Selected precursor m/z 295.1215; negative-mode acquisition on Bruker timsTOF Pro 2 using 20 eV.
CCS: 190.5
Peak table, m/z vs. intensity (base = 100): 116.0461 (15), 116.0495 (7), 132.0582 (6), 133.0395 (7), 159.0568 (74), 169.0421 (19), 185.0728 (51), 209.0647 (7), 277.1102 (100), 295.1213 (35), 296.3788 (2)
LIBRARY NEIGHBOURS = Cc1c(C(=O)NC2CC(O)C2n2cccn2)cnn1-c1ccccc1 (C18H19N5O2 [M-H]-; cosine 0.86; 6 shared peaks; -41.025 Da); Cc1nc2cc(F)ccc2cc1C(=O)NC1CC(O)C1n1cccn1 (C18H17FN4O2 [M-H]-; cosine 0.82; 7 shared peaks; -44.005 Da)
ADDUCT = [M-H]-
FORMULA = C16H16N4O2
NEUTRAL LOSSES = H2O (water) to 277.1102
SMILES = Cc1cc(C#N)ccc1C(=O)NC1CC(O)C1n1cccn1
